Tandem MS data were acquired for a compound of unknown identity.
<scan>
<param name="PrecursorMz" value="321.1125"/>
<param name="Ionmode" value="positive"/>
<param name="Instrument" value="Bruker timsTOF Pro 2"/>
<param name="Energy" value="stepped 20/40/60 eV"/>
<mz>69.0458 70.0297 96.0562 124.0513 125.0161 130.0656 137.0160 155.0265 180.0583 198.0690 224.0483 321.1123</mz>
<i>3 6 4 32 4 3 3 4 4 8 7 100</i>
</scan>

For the [M+H]+ case the neutral comes to 321.1125 - 1.0073 = 320.1052 Da.
Taking C15H17ClN4O2 from the 67 candidates at 10 ppm (+3.8 ppm error, RDBE 9).
Formulas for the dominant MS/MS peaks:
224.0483 C11H11ClNO2+, loss of C4H7N3
198.0690 C10H13ClNO+, loss of C5H5N3O
155.0265 C8H8ClO+, loss of C7H10N4O
125.0161 C7H6Cl+, loss of C8H12N4O2; chlorobenzyl
124.0513 C5H6N3O+, loss of C10H12ClNO
96.0562 C4H6N3+, loss of C11H12ClNO2
70.0297 C3H4NO+, loss of C12H14ClN3O
Solution: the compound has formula C15H17ClN4O2 and SMILES Cn1ncc(N)c1C(=O)N1CCOC(c2ccccc2Cl)C1.
